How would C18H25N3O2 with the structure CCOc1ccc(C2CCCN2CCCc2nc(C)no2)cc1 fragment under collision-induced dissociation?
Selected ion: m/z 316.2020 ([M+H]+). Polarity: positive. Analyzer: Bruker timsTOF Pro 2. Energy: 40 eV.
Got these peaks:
91.054: 20% "C7H7+"
107.050: 31% "C7H7O+"
119.086: 21% "C9H11+"
121.065: 13% "C8H9O+"
125.072: 9% "C6H9N2O+"
132.058: 11% "C7H6N3+"
147.081: 100% "C10H11O+"
175.113: 10% "C12H15O+"
